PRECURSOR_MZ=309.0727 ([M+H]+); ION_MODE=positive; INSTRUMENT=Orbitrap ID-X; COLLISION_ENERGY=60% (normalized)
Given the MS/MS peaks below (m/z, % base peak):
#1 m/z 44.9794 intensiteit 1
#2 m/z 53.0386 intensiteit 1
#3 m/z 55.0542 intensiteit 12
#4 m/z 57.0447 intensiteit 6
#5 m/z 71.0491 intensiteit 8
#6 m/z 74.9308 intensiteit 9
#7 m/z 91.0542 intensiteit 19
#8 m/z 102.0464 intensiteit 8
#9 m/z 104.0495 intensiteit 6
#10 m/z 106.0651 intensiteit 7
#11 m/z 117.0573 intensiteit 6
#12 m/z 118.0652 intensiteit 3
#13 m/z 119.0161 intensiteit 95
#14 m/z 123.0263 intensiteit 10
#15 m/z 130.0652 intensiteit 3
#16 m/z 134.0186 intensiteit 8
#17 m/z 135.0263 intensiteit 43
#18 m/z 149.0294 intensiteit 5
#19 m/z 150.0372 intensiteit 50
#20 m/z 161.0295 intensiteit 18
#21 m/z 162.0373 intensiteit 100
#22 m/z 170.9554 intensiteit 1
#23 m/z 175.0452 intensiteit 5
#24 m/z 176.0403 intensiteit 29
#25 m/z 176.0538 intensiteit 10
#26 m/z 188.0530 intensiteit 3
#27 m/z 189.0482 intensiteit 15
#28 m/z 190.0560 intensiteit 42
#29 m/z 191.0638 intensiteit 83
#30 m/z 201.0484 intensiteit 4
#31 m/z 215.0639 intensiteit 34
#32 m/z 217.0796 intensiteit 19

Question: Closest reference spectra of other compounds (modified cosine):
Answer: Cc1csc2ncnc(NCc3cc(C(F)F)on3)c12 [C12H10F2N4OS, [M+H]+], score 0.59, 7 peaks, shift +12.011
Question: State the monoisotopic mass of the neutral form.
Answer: 308.0653
Question: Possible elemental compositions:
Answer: C8H15F3N2O5S (+0.2 ppm), C14H16N2O2S2 (+0.3 ppm), C12H17ClO7 (-2.8 ppm), C14H11ClF2N4 (+4.5 ppm), C7H19ClFN4O2PS (+5.0 ppm); 38 CHNOPSFCl formulas within 5 ppm
Question: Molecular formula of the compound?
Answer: C14H16N2O2S2
Question: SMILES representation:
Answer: CN(c1nc(-c2ccccc2)cs1)C1CCS(=O)(=O)C1
